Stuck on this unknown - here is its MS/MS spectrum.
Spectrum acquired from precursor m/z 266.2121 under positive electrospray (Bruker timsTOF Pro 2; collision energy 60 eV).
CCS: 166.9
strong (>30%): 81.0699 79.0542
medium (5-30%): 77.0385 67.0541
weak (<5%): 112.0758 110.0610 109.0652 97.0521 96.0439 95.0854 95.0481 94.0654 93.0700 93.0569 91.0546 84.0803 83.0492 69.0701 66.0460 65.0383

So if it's [M+H]+, the molecule itself is 266.2121 - 1.0073 = 265.2048 Da.
10 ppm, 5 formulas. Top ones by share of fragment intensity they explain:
C9H27N7S -0.2 ppm, 4%
C13H28FNO3 -1.9 ppm, 1%
C16H27NO2 +2.4 ppm, 100%
C9H24FN7O +8.2 ppm, 4%
best_formula=C16H27NO2 ppm_error=+2.4 rdbe=4
Candidate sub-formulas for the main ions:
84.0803 C5H10N+, loss of C11H18O2
83.0492 C5H7O+, loss of C11H21NO
81.0699 C6H9+, loss of C10H19NO2
79.0542 C6H7+, loss of C10H21NO2
77.0385 C6H5+, loss of C10H23NO2
67.0541 C5H7+, loss of C11H21NO2
65.0383 C5H5+, loss of C11H23NO2
Bond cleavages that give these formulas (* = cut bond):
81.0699 *C1CCC(*)CC1
79.0542 *C1CCC(*)CC1
Correct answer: CC(C)=CC1C(C(=O)NC2CCC(O)CC2)C1(C)C with formula C16H27NO2
